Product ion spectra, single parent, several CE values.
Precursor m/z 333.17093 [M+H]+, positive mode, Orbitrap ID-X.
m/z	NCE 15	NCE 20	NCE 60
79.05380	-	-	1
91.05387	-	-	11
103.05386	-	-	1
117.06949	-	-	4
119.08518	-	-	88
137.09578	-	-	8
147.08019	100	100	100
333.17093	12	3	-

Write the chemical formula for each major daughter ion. 147.08019 C10H11O+, 119.08518 C9H11+
What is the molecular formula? C20H20N4O
Resolved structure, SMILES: Cc1cc(C)c(C(=O)NCc2nccnc2-c2cccnc2)c(C)c1
Identify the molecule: 2,4,6-trimethyl-N-{[3-(pyridin-3-yl)pyrazin-2-yl]methyl}benzamide
